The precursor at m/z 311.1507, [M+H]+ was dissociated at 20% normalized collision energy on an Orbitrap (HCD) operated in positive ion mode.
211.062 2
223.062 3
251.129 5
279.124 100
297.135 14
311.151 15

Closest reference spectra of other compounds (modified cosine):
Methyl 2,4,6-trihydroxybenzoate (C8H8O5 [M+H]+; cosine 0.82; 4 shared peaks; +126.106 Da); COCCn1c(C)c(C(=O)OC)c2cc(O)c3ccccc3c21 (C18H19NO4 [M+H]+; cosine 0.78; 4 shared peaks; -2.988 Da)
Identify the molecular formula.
C17H18N4O2
Label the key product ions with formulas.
297.135 C16H17N4O2+; 279.124 C16H15N4O+; 251.129 C15H15N4+; 223.062 C12H7N4O+
Structural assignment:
COC(=O)C(C#N)c1nc2ccccc2nc1N1CCCCC1
